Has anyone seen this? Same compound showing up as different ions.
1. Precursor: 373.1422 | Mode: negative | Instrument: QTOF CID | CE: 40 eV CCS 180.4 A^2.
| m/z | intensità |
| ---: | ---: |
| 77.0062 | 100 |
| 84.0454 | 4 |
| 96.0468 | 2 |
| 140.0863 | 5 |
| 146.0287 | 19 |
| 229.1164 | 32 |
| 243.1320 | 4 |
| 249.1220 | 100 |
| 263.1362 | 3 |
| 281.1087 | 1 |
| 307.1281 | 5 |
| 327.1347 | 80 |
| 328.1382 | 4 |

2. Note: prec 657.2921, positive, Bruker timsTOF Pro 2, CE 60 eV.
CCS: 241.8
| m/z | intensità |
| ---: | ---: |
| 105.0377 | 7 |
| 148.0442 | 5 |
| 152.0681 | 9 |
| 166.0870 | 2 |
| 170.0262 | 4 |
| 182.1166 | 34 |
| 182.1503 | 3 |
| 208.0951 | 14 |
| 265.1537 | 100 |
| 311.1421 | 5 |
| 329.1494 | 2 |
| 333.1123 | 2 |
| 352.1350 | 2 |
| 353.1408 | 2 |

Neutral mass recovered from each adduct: 328.1440 from 373.1422 as [M+HCOO]-; 328.1424 from 657.2921 as [2M+H]+.
Formula: C13H23F3N2O2S
Fragments: from the [2M+H]+ precursor, 265.1537 C12H23F2N2S+; 208.0951 C9H13F3NO+; 152.0681 C6H9F3N+; 148.0442 C5H10NO2S+; 105.0377 C4H9OS+
Smiles: CC(CS(C)=O)NC(=O)N1CCC(C(F)(F)F)C(C)(C)C1
